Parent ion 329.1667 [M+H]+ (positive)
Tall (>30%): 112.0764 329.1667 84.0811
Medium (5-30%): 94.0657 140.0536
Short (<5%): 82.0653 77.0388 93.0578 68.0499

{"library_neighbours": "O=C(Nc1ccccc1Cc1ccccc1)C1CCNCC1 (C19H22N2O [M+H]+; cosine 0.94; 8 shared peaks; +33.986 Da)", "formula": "C19H21FN2O2", "groups": "amide, secondary amine, benzene ring, piperidine, aryl fluoride", "smiles": "O=C(Nc1cccc(COc2cccc(F)c2)c1)C1CCNCC1", "name": "N-{3-[(3-fluorophenoxy)methyl]phenyl}piperidine-4-carboxamide", "instrument": "Bruker timsTOF Pro 2", "collision_energy": "stepped 20/40/60 eV", "ccs": "177.4"}
